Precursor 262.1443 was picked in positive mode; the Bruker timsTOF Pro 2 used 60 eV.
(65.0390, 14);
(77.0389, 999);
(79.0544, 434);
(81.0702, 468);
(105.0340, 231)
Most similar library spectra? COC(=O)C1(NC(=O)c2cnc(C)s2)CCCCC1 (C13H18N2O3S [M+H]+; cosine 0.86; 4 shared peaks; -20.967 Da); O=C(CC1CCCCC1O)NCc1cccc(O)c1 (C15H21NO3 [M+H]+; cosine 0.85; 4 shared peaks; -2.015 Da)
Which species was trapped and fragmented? [M+H]+
Proposed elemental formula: C15H19NO3
What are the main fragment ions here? 105.0340 C7H5O+; 81.0702 C6H9+; 79.0544 C6H7+; 77.0389 C6H5+
Structure, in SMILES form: c1ccc(C(=O)NC2CCC(C(=O)OC)CC2)cc1
